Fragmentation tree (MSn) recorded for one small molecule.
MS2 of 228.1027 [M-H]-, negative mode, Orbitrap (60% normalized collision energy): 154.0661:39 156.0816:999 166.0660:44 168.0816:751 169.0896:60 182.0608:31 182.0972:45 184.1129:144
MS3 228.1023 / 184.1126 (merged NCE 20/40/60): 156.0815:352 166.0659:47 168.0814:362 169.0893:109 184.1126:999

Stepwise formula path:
C14H14NO2-, minus CO2 gives C13H14N-
- Which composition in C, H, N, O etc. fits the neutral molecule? C14H15NO2
- Compound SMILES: O=C(O)CC1CCCc2c1[nH]c1ccccc21
- Assigned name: 2-(2,3,4,9-tetrahydro-1H-carbazol-1-yl)acetic acid
